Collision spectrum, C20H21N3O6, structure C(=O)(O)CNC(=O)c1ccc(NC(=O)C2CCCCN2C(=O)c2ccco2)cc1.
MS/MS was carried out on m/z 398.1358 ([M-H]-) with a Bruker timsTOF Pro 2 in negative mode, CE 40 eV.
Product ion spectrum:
149.0721 [100] = C8H9N2O-; 152.0715 [47] = C8H10NO2-; 175.0508 [26] = C9H7N2O2-; 178.0881 [40] = C10H12NO2-; 180.0665 [31] = C9H10NO3-; 229.0985 [44] = C13H13N2O2-; 243.1137 [58] = C14H15N2O2-; 286.1214 [58] = C15H16N3O3-
Ion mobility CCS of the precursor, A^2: 199.9
